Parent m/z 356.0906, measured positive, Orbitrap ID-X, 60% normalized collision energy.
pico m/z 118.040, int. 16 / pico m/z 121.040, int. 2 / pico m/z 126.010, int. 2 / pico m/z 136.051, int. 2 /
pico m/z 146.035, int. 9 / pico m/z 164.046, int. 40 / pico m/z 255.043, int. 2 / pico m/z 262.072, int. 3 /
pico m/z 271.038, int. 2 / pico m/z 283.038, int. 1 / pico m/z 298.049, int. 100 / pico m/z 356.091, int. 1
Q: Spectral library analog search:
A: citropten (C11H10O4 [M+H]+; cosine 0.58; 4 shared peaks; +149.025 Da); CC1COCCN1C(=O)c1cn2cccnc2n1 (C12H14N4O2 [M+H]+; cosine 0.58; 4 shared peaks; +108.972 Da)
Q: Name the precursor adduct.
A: [M+H]+
Q: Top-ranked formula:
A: C17H14ClN5O2
Q: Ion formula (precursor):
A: C17H15ClN5O2+
Q: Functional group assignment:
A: alcohol, benzene ring, pyridine, pyrimidine, aryl chloride
Q: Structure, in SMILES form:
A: O=c1c2cnc3nc(-c4ccc(Cl)cc4)nn3c2ccn1CCCO
